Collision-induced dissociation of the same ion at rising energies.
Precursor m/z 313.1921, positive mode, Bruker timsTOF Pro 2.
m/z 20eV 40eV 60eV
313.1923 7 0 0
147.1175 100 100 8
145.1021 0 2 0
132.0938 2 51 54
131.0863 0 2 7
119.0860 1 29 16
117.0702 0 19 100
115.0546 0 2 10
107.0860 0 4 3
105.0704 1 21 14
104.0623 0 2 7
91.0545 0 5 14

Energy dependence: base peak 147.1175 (C11H15+) at low CE -> 117.0702 (C9H9+) at high CE.
Which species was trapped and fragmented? [M+H]+. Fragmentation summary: 147.1175 C11H15+, 132.0938 C10H12+, 119.0860 C9H11+, 117.0702 C9H9+, 105.0704 C8H9+, 91.0545 C7H7+. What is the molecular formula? C19H24N2O2. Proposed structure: Cc1cc(=O)c(C(=O)N(C)Cc2ccc(C(C)(C)C)cc2)c[nH]1. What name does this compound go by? N-[(4-tert-butylphenyl)methyl]-N,6-dimethyl-4-oxo-1,4-dihydropyridine-3-carboxamide.
